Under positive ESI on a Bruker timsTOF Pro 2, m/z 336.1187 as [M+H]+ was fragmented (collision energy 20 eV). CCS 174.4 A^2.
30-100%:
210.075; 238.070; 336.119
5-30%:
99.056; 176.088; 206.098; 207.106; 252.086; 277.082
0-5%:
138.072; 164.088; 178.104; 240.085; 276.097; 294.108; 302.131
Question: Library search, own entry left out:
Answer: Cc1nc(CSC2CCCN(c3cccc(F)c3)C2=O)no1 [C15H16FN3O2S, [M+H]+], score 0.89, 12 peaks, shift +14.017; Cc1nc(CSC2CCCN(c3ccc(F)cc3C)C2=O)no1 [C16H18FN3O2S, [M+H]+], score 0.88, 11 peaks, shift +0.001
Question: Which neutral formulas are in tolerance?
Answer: C9H18FN9S2 (+1.1 ppm), C16H15F6N (+1.7 ppm), C16H18FN3O2S (+3.1 ppm), C12H24ClF2NO3S (-5.7 ppm), C11H23ClFNO7 (-9.8 ppm); 69 CHNOPSFCl formulas within 10 ppm
Question: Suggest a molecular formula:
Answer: C16H18FN3O2S
Question: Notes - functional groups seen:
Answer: lactam, thioether, benzene ring, aryl fluoride
Question: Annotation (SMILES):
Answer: Cc1ccc(F)c(N2CCCC(SCc3noc(C)n3)C2=O)c1
Question: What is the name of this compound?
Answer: 1-(2-fluoro-5-methylphenyl)-3-{[(5-methyl-1,2,4-oxadiazol-3-yl)methyl]sulfanyl}piperidin-2-one
